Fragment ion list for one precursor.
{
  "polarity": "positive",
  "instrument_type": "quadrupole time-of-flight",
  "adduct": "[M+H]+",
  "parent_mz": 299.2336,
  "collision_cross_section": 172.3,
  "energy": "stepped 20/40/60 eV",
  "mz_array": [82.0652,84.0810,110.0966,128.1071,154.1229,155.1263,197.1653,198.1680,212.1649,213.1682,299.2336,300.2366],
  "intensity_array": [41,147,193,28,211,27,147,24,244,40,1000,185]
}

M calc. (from [M+H]+): 299.2336 - 1.0073 = 298.2263 Da
Of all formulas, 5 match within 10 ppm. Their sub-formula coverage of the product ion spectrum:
C16H30N2O3 +2.3 ppm, 79%
C14H27FN6 -6.0 ppm, 30%
C16H30F4 -6.8 ppm, 0%
C9H27FN8O2 +7.5 ppm, 0%
C11H28F2N6O -9.9 ppm, 0%
Note: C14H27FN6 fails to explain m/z 212.1649, but C16H30N2O3 accounts for it as C12H22NO2+.
Assigned: C16H30N2O3; ppm error +2.3; rings + double bonds 3.
Candidate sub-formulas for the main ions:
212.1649 C12H22NO2+, loss of C4H9NO
197.1653 C11H21N2O+, loss of C5H10O2
154.1229 C9H16NO+, loss of C7H15NO2
110.0966 C7H12N+, loss of C9H19NO3
84.0810 C5H10N+, loss of C11H21NO3; tetrahydropyridinium (piperidine type)
Fragment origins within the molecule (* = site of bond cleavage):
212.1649 *C1CCCN(CCOCC2CCCO2)C1
197.1653 *CCN1CCCC(NC(=O)C(C)C)C1
154.1229 *CCCC(C*)NC(=O)C(C)C
110.0966 *CCN1CCCC(*)C1
Match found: C16H30N2O3 / CC(C)C(=O)NC1CCCN(CCOCC2CCCO2)C1
